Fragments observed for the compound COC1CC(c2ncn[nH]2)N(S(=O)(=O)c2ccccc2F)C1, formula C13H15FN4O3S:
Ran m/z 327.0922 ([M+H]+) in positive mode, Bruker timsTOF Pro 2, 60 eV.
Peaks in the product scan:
- intense (>30%): 95.030 [C6H4F+]	119.049	120.056 [C6H6N3+]	142.997 [C6H4FOS+]
- moderate (5-30%): 74.016	75.024	96.057	108.057	115.002 [C5H4FS+]	123.036	135.068	158.992 [C6H4FO2S+]
CCS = 165.1
